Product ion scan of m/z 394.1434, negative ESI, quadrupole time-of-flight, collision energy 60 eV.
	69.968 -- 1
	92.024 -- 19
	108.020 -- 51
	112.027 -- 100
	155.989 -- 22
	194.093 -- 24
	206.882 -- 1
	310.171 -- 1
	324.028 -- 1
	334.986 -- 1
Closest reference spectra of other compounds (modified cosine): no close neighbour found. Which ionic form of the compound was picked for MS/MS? [M-H]-. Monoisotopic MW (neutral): 395.1515. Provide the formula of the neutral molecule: C18H25N3O5S. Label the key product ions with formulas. 194.093 C9H12N3O2-. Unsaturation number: 8. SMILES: CCCOc1ccc(S(=O)(=O)N2CCC(C3(C)NC(=O)NC3=O)CC2)cc1. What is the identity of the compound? 5-methyl-5-[1-(4-propoxybenzenesulfonyl)piperidin-4-yl]imidazolidine-2,4-dione.
